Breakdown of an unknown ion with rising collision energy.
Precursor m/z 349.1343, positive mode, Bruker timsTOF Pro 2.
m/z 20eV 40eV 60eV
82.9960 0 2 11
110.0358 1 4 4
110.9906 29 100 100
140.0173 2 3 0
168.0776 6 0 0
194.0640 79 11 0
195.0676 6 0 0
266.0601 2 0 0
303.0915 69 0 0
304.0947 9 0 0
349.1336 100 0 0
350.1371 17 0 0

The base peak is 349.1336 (C16H21N4O3S+) when the collision energy is low and 110.9906 (C5H3OS+) when it is high.
Question: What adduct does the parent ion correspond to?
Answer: [M+H]+
Question: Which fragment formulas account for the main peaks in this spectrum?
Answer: 303.0915 C14H15N4O2S+, 194.0640 C10H12NOS+, 110.9906 C5H3OS+, 82.9960 C4H3S+
Question: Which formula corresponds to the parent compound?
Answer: C16H20N4O3S
Question: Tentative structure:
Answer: CCOC(=O)c1c[nH]n(C2CCN(C(=O)c3ccsc3)CC2)c1=N
